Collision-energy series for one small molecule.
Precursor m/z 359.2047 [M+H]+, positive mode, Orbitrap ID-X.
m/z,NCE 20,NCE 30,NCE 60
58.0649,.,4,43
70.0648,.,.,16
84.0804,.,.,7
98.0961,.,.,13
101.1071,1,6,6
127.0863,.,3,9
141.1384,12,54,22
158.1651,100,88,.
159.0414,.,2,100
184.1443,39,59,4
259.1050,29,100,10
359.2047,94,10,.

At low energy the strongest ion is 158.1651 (C8H20N3+), but at high energy 159.0414 (C8H6F3+) outgrows it.
1. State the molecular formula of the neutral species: C17H25F3N4O
2. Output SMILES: c1c(CNC(=O)NC(C)CN2CCN(C)CC2)cccc1C(F)(F)F
